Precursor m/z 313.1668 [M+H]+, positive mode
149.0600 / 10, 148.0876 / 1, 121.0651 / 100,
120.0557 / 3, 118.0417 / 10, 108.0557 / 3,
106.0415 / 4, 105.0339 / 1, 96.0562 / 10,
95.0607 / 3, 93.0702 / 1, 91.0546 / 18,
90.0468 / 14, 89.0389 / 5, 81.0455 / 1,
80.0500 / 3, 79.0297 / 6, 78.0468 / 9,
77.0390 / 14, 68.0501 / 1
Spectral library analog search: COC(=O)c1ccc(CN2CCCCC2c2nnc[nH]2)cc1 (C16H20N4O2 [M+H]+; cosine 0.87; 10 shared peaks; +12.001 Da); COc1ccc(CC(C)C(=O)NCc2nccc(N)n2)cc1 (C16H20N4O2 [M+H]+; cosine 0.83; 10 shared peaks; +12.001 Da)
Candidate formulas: C14H21FN4O3 (-0.8 ppm), C17H20N4O2 (+2.9 ppm), C12H26FN2O4P (-6.1 ppm), C12H18F2N8 (-8.7 ppm), C14H21F5N2 (-9.5 ppm); 31 CHNOPSFCl formulas within 10 ppm
What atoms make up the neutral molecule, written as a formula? C17H20N4O2
Fragmentation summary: 149.0600 C9H9O2+; 121.0651 C8H9O+; 118.0417 C6H4N3+; 96.0562 C4H6N3+; 91.0546 C7H7+; 90.0468 C7H6+; 78.0468 C6H6+; 77.0390 C6H5+
Anyone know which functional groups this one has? ester; methoxy; tertiary amine; benzene ring; piperazine; pyrimidine
Please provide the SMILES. COC(=O)c1ccc(CN2CCN(c3ncccn3)CC2)cc1
Compound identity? methyl 4-{[4-(pyrimidin-2-yl)piperazin-1-yl]methyl}benzoate
MS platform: Bruker timsTOF Pro 2
Collision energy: 60 eV
Collision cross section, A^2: 181.5
